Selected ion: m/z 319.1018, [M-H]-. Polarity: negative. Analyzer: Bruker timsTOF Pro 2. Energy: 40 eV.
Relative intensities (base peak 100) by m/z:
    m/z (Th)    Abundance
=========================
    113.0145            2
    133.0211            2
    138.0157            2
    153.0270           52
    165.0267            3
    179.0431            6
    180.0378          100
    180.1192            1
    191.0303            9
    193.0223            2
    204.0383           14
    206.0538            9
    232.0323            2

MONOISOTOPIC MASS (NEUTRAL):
320.1085
Propose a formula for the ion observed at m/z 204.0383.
C10H4F2N3-
Formula:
C15H14F2N4O2
Inferred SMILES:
CC(C)N1C(=O)CC(Nc2ncnc3cc(F)c(F)cc23)C1=O
Chemical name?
3-[(6,7-difluoroquinazolin-4-yl)amino]-1-(propan-2-yl)pyrrolidine-2,5-dione
